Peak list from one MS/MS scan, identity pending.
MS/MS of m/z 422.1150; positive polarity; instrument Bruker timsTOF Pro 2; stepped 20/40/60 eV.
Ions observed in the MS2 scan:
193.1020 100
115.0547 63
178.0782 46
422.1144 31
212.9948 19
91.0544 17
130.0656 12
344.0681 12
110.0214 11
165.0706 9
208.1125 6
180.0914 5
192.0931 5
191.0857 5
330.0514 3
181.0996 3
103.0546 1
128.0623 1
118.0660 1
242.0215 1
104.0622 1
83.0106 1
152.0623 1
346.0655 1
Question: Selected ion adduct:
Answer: [M+H]+
Question: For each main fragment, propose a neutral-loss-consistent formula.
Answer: 344.0681 C14H13F3N3O2S+; 212.9948 C5H4F3N2O2S+; 208.1125 C15H14N+; 191.0857 C15H11+; 130.0656 C9H8N+; 115.0547 C9H7+; 91.0544 C7H7+
Question: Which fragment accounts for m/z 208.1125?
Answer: C15H14N+
Question: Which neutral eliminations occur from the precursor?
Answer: C6H6 (benzene) to 344.0681
Question: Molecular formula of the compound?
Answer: C20H18F3N3O2S
Question: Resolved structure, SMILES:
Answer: S(=O)(=O)(c1cnn(CC(F)(F)F)c1)N1Cc2ccccc2C(c2ccccc2)C1
